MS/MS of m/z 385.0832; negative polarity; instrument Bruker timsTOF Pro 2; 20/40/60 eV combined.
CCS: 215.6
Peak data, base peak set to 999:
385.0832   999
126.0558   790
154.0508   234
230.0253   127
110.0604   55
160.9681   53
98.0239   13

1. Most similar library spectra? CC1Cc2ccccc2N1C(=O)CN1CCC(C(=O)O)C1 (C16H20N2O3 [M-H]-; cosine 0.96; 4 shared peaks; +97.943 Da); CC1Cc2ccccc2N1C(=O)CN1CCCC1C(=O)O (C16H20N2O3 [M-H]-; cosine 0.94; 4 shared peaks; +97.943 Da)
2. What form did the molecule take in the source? [M-H]-
3. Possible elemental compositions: C11H20Cl2F4N4O2 (+1.4 ppm), C16H20Cl2N4O3 (-2.0 ppm), C23H10N6O (-2.9 ppm), C14H25Cl2N2O4P (-6.3 ppm), C15H14ClF3N6O (+9.1 ppm); 188 CHNOPSFCl formulas within 10 ppm
4. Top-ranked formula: C16H20Cl2N4O3
5. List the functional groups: carboxylic acid, amide, tertiary amine, pyridine, piperazine, pyrrolidine, aryl chloride
6. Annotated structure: O=C(O)C1CCCN1CC(=O)N1CCN(c2ncc(Cl)cc2Cl)CC1
